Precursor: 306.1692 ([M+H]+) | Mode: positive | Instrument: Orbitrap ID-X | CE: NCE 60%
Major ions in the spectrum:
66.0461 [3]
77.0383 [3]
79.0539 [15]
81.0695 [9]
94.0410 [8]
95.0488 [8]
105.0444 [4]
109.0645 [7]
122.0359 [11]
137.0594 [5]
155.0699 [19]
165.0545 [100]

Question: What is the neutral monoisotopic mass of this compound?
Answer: 305.1627
Question: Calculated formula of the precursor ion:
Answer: C17H24NO4+
Question: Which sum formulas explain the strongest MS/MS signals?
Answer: 165.0545 C9H9O3+; 122.0359 C7H6O2+; 94.0410 C6H6O+; 81.0695 C6H9+; 79.0539 C6H7+
Question: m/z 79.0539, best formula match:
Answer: C6H7+
Question: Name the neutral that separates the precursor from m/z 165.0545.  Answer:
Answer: C8H15NO
Question: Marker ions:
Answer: 77.0383 = phenyl
Question: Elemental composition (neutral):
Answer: C17H23NO4
Question: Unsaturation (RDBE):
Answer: 7
Question: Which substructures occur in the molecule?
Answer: amide; methoxy; benzene ring; morpholine
Question: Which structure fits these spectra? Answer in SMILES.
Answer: c1cc(OC)c(OC)cc1C(=O)N1CCOC2CCCCC21
